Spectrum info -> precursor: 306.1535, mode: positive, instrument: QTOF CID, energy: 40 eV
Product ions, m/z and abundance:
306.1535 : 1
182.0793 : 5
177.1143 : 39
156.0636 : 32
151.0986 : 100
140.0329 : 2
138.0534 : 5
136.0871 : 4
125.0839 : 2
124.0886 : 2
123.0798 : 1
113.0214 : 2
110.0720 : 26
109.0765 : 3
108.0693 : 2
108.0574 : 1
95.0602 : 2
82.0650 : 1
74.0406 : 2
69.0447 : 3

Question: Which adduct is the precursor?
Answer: [M+H]+
Question: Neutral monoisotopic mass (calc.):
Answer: 305.1463
Question: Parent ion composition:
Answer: C12H19F3N5O+
Question: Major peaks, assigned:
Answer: 182.0793 C7H11F3NO+, 156.0636 C5H9F3NO+, 138.0534 C5H7F3N+
Question: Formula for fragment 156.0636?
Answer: C5H9F3NO+
Question: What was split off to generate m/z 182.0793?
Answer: C5H8N4
Question: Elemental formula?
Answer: C12H18F3N5O
Question: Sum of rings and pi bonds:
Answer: 5
Question: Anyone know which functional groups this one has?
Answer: alcohol; tertiary amine; aniline nitrogen; piperazine; trifluoromethyl
Question: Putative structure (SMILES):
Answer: Cc1nnc(N2CCN(CC(O)C(F)(F)F)CC2)nc1C
